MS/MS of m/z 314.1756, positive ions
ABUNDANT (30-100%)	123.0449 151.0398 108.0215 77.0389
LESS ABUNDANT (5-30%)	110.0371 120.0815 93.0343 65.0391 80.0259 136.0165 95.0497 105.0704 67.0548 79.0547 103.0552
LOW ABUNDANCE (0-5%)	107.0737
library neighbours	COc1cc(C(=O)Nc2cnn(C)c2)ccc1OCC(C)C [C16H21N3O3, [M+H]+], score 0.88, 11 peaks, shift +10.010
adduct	[M+H]+
formula	C19H23NO3
fragments	151.0398 C8H7O3+, 123.0449 C7H7O2+, 77.0389 C6H5+
smiles	CCCOc1ccc(C(=O)Nc2ccc(C)cc2C)cc1OC
instrument	Bruker timsTOF Pro 2
collision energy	60 eV
ccs	183.3
